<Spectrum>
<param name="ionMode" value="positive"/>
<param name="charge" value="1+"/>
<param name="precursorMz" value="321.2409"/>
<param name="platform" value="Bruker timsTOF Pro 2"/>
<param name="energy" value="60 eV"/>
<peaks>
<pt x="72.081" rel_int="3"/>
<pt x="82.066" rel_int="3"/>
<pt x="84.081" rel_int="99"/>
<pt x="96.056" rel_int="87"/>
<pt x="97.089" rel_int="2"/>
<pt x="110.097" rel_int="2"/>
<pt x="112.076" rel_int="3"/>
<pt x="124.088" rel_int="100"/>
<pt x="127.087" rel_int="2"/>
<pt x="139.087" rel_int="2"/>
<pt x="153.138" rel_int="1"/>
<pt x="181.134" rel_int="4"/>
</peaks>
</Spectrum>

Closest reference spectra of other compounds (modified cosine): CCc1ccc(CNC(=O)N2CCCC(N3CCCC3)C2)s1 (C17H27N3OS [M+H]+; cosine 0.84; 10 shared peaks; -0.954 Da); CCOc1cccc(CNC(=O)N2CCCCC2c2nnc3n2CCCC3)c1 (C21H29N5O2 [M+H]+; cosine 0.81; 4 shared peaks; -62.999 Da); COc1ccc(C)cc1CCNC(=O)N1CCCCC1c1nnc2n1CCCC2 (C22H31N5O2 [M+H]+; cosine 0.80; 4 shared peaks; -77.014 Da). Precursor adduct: [M+H]+. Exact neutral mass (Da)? 320.2325. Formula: C16H28N6O. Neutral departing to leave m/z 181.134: C6H12N4. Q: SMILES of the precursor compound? CCn1nc(C)c(CNC(=O)N2CCCC2CN2CCCC2)n1.
